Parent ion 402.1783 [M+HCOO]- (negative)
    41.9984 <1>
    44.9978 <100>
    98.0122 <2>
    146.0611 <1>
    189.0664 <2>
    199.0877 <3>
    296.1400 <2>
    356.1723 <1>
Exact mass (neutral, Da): 357.1801. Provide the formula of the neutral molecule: C18H23N5O3. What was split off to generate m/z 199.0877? C7H13N3O4. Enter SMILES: Cc1noc(C2CCN(C(=O)C(Cc3ccccc3)NC(N)=O)CC2)n1. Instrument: Orbitrap ID-X, MSn scans merged into one pseudo-MS2. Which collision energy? stepped or merged NCE 15/20/40/60.
